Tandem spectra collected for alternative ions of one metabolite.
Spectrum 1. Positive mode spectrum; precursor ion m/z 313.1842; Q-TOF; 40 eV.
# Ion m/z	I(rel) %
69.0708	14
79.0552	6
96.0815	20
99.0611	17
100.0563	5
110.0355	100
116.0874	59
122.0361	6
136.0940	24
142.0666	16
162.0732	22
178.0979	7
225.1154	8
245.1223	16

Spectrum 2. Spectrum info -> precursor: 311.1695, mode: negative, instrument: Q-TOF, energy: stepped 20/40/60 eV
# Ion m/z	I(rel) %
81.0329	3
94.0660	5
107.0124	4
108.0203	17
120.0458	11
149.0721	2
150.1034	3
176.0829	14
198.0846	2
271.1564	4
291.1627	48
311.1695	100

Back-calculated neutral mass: 312.1769 from 313.1842 as [M+H]+; 312.1768 from 311.1695 as [M-H]-.
What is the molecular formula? C15H22F2N4O. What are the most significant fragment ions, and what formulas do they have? from the [M+H]+ precursor, 162.0732 C7H10F2NO+; 136.0940 C6H12F2N+; 116.0874 C6H11FN+; 110.0355 C4H4N3O+; 96.0815 C6H10N+. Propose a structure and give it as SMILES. CC(C1CC1)n1cc(NC(=O)N2CCC(F)(F)C(C)C2)cn1. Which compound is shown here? N-[1-(1-cyclopropylethyl)-1H-pyrazol-4-yl]-4,4-difluoro-3-methylpiperidine-1-carboxamide.
